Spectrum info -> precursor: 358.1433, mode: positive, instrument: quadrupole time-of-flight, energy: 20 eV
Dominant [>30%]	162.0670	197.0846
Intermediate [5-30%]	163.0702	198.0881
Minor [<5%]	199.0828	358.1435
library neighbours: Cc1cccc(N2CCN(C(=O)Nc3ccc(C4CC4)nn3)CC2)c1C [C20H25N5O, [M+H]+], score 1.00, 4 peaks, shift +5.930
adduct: [M+H]+
candidate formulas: C18H20ClN5O (+1.1 ppm), C13H25FNO7P (+2.1 ppm), C11H23N3O10 (-6.5 ppm); 71 CHNOPSFCl formulas within 10 ppm
formula: C18H20ClN5O
smiles: O=C(Nc1ccc(C2CC2)nn1)N1CCN(c2ccccc2Cl)CC1
